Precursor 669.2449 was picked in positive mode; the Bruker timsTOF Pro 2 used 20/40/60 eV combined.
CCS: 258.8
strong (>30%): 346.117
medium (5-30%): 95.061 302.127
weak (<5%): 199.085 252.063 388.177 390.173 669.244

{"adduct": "[2M+Na]+", "neutral_mass": "323.1270", "formula": "C18H17N3O3", "fragments": "346.117 C18H17N3NaO3+; 302.127 C17H17N3NaO+; 95.061 C5H7N2+", "groups": "ester; benzene ring; pyrazole", "smiles": "Cn1cc(COC(=O)c2nc(-c3ccccc3)oc2C2CC2)cn1"}
